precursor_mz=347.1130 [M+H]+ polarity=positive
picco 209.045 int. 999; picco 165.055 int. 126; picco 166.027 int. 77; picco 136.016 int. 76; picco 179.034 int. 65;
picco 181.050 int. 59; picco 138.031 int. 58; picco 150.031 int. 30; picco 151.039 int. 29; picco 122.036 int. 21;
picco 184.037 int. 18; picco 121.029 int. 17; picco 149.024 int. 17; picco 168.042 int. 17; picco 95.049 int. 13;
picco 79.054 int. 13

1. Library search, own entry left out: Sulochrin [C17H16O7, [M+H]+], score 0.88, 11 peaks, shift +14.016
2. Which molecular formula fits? C18H18O7
3. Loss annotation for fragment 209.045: C8H10O2
4. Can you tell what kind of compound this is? Benzophenones
5. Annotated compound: Monomethylsulochrin
6. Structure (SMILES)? COC(=O)c1cc(O)cc(OC)c1C(=O)c1c(O)cc(C)cc1OC
7. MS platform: Orbitrap ID-X
8. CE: NCE 15/20/60 merged
